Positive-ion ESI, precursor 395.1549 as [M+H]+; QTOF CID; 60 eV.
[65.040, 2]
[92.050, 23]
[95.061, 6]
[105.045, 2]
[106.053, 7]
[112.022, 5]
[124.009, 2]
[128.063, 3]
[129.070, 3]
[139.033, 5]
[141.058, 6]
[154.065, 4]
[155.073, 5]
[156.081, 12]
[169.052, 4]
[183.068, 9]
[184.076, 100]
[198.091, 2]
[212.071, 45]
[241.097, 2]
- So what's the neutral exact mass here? 394.1463
- Possible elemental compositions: C21H22N4O2S (+3.2 ppm), C10H19F5N8O3 (-6.1 ppm), C16H22F4N4OS (+6.5 ppm), C21H19FN4O3 (+8.9 ppm), C11H17F3N10O3 (+9.9 ppm); 142 CHNOPSFCl formulas within 10 ppm
- Write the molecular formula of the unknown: C21H22N4O2S
- What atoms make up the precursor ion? C21H23N4O2S+
- Interpreted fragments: 212.071 C13H10NO2+; 184.076 C12H10NO+; 156.081 C11H10N+; 106.053 C6H6N2+; 92.050 C6H6N+
- Which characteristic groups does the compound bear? amide, thioether, benzene ring, pyridine, pyrazole
- Translate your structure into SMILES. Cc1ccc(Oc2ccc(C(=O)N3CCSCC3c3cnn(C)c3)cc2)nc1
